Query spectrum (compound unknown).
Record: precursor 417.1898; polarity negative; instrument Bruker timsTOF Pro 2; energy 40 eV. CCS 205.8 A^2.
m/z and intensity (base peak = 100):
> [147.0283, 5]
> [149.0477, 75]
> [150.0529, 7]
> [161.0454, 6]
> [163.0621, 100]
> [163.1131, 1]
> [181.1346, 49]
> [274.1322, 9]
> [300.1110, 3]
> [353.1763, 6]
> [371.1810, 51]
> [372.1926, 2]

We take [M+HCOO]-, so the intact neutral weighs 417.1898 - 44.9982 = 372.1916 Da.
Only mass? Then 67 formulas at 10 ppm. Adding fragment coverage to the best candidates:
C15H25FN6O4 -1.4 ppm, 100%
C18H24N6O3 +1.6 ppm, 100%
C16H21FN10 -5.0 ppm, 100%
Peak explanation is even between C18H24N6O3 and C16H21FN10. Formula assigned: C18H24N6O3 (+1.6 ppm, RDBE 10).
Main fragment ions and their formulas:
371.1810 C18H23N6O3-, loss of formic acid from the adduct (CH2O2)
353.1763 C18H21N6O2-, loss of CH4O3
300.1110 C14H14N5O3-, loss of C5H11NO2
274.1322 C13H16N5O2-, loss of C6H9NO3
181.1346 C10H17N2O-, loss of C9H8N4O4
163.0621 C7H7N4O-, loss of C12H18N2O4
149.0477 C6H5N4O-, loss of C13H20N2O4
Q: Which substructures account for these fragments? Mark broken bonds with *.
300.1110 *C(=O)C1CCCN(C(=O)Cn2cnc3c(cnn3C)c2=O)C1
274.1322 *C1CCCN(C(=O)Cn2cnc3c(cnn3C)c2=O)C1
181.1346 *N1CCCC(C(=O)NCC2CC2)C1
163.0621 *Cn1cnc2c(cnn2C)c1=O
These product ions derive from c1nc2c(cnn2C)c(=O)n1CC(=O)N1CCCC(C(=O)NCC2CC2)C1, molecular formula C18H24N6O3.
